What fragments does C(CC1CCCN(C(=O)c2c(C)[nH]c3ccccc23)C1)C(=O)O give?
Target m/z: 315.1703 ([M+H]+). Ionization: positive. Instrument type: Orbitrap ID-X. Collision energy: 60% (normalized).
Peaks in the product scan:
67.0540   129 (C5H7+), 81.0697   92 (C6H9+), 95.0853   214 (C7H11+), 96.0806   382 (C6H10N+), 130.0651   188 (C9H8N+), 138.0914   65 (C8H12NO+), 140.1070   67 (C8H14NO+), 158.0601   999 (C10H8NO+)
